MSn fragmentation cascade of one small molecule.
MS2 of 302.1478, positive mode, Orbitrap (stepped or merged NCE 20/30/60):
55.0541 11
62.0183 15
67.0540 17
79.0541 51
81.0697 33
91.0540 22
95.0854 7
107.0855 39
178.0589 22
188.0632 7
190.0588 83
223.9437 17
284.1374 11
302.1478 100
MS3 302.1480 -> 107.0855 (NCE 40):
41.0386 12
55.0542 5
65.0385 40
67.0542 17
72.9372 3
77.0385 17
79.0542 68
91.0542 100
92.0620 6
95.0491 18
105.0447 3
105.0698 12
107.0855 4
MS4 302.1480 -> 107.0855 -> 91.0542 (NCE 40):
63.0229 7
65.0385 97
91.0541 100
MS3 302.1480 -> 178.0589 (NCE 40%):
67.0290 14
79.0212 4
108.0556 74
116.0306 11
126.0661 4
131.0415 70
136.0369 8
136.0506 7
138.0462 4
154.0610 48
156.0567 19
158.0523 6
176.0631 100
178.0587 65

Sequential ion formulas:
C14H19F3N3O+ -(C6H8F3N3O)-> C8H11+ -(CH4)-> C7H7+
C14H19F3N3O+ -(C8H12O)-> C6H7F3N3+
What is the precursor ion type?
[M+H]+
What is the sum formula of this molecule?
C14H18F3N3O
Structure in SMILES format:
Cc1cc(C(F)(F)F)nc(N2CCCC23CCOCC3)n1
